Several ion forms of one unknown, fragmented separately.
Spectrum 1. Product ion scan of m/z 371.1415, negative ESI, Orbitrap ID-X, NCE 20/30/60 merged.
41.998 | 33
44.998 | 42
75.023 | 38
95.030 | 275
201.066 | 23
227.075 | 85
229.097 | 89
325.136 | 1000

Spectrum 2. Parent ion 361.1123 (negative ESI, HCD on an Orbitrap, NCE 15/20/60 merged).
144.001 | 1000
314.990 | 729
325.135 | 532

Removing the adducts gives 326.1433 from 371.1415 as [M+HCOO]-; 326.1429 from 361.1123 as [M+Cl]-.
1. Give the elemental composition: C19H19FN2O2
2. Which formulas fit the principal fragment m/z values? from the [M+HCOO]- precursor, 325.136 C19H18FN2O2-, 229.097 C13H13N2O2-, 227.075 C14H10FNO-, 95.030 C6H4F-, 75.023 C6H3-
3. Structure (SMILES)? O=C(Nc1ccc(CC(=O)N2CCCC2)cc1)c1cccc(F)c1
